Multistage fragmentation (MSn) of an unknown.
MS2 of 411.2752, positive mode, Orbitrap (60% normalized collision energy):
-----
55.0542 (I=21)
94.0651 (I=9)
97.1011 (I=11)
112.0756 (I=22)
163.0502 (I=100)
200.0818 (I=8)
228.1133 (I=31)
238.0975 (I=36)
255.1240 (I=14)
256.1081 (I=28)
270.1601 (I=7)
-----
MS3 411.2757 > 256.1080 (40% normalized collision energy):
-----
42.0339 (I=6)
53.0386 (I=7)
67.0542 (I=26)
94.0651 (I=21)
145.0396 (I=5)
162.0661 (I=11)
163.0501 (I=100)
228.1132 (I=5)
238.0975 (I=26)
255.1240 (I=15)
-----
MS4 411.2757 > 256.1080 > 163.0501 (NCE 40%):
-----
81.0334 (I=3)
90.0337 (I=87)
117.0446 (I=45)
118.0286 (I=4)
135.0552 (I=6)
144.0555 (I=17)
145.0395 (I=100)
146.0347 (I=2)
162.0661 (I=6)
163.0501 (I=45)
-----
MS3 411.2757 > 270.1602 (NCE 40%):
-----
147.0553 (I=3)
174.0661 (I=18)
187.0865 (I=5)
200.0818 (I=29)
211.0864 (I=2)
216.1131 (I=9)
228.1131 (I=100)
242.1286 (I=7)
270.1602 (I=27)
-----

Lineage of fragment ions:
C24H35N4O2+ -(C10H21N)-> C14H14N3O2+
C24H35N4O2+ -(C8H15NO)-> C16H20N3O+
adduct: [M+H]+
formula: C24H34N4O2
smiles: CCCOc1nc2ccccc2nc1N1CCCC(C(=O)NC2CCCCC2C)C1
